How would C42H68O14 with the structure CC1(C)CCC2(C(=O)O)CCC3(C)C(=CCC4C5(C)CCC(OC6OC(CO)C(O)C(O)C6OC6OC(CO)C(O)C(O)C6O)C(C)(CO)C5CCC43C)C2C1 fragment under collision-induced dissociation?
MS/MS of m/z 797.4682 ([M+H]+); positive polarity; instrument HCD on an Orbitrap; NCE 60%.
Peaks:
mz,intensity
85.0281,100
119.0854,59
95.0853,58
107.0853,49
189.1640,45
105.0697,44
81.0696,39
147.1168,37
133.1012,36
121.1010,35
93.0697,33
109.1010,32
